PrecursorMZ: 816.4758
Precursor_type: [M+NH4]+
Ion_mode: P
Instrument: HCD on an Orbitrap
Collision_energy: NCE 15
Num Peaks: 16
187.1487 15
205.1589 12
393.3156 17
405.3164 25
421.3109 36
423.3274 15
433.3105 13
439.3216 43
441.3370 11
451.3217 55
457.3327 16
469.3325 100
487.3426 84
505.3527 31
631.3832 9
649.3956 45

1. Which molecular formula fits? C41H66O15
2. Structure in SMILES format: CC1(CO)CCC2(C(=O)OC3OC(CO)C(O)C(O)C3O)CCC3(C)C(=CCC4C5(C)CC(O)C(OC6OCC(O)C(O)C6O)C(C)(CO)C5CCC43C)C2C1
